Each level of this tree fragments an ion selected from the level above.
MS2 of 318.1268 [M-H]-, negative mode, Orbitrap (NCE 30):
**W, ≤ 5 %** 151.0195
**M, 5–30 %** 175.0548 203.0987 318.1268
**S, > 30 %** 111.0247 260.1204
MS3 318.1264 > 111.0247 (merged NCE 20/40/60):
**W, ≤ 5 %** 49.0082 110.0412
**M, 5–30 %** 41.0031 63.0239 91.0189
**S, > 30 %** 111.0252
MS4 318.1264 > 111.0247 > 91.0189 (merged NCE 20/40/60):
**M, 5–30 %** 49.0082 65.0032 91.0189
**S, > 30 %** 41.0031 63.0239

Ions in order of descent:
C16H17FN3O3- -(C10H13N3O2)-> C6H4FO- -(FH)-> C6H3O-
- Which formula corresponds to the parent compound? C16H18FN3O3
- Canonical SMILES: O=C(COc1ccc(F)cc1)Nc1cnn(C2CCOCC2)c1
